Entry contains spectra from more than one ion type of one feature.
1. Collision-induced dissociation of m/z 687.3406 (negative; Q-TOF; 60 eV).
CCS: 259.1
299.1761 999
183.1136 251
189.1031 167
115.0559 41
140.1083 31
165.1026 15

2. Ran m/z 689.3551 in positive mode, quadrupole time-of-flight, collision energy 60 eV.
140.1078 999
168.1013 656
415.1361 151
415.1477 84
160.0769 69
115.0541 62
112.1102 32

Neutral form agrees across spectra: 344.1739 from 687.3406 as [2M-H]-; 344.1739 from 689.3551 as [2M+H]+.
formula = C19H24N2O4
fragments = from the [2M-H]- precursor, 299.1761 C18H23N2O2-, 189.1031 C11H13N2O-, 183.1136 C9H15N2O2-, 140.1083 C8H14NO-, 115.0559 C9H7-
smiles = O=C(CN1CCCCCCC1=O)NC1CC(C(=O)O)c2ccccc21
name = 3-[2-(2-oxoazocan-1-yl)acetamido]-2,3-dihydro-1H-indene-1-carboxylic acid
